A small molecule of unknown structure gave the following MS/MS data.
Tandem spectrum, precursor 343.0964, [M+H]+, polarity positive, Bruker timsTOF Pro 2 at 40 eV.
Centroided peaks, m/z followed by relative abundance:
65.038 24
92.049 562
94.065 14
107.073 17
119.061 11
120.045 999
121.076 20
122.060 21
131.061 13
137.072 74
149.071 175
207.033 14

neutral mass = 342.0884
precursor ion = C17H16ClN4O2+
fragments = 149.071 C8H9N2O+, 137.072 C7H9N2O+, 120.045 C7H6NO+, 92.049 C6H6N+
formula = C17H15ClN4O2
rdbe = 12
groups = amide, benzene ring, pyridine, aryl chloride
smiles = Cc1ccc(C(=O)NCCc2nc(-c3cccc(Cl)c3)no2)cn1
